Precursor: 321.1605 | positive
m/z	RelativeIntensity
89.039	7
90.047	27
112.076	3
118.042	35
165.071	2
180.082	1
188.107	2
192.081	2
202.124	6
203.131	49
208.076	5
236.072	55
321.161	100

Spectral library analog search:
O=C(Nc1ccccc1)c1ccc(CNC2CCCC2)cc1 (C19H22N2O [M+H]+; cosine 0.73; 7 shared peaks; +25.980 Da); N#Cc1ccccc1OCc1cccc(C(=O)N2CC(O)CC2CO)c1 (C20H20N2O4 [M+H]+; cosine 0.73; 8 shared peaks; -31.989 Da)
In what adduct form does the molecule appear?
[M+H]+
Possible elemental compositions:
C14H26Cl2N4 (-0.7 ppm), C20H20N2O2 (+2.3 ppm), C17H24ClF3 (+4.2 ppm), C15H21ClN6 (+5.0 ppm), C9H22F2N4O6 (+7.8 ppm); 35 CHNOPSFCl formulas within 10 ppm
What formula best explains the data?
C20H20N2O2
Can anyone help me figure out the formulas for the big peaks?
236.072 C15H10NO2+; 203.131 C13H17NO+; 118.042 C8H6O+; 90.047 C7H6+; 89.039 C7H5+
Give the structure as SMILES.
N#Cc1ccccc1OCc1cccc(C(=O)N2CCCCC2)c1
Which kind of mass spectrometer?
Bruker timsTOF Pro 2
Collision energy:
20/40/60 eV combined
CCS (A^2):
173.2
